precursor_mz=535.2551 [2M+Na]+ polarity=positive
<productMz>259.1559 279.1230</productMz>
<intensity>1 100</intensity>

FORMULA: C14H16N4O
RDBE: 9
INSTRUMENT: Bruker timsTOF Pro 2
COLLISION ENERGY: 20 eV
CCS: 211.2
